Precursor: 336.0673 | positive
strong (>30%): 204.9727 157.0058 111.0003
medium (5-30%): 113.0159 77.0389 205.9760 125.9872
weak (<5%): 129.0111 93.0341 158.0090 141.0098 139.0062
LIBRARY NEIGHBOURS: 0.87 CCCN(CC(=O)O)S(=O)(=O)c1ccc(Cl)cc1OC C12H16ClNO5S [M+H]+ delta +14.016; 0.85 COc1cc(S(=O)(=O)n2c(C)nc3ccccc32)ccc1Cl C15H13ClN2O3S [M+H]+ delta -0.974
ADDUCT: [M+H]+
NEUTRAL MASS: 335.0594
CANDIDATE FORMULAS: C13H18ClNO5S (+1.8 ppm), C11H17N3O5S2 (-2.8 ppm), C9H22NO6PS2 (-7.7 ppm), C10H13F4NO7 (-8.3 ppm); 92 CHNOPSFCl formulas within 10 ppm
FORMULA: C13H18ClNO5S
GROUPS: carboxylic acid; methoxy; sulfonamide; benzene ring; aryl chloride
SMILES: c1cc(Cl)cc(OC)c1S(=O)(=O)N(CC)CC(C)C(=O)O
INSTRUMENT: Bruker timsTOF Pro 2
COLLISION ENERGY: 40 eV
CCS: 166.8
